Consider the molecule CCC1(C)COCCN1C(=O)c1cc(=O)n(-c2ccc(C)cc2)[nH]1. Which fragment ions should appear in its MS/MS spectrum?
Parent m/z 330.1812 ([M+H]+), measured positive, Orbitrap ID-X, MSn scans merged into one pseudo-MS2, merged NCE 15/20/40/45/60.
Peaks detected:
Product m/z	norm. int.
77.0385	0.07
79.0542	0.12
91.0542	0.07
200.0819	0.61
201.0659	0.09
219.0766	0.29
244.1082	1.00
262.1188	0.14
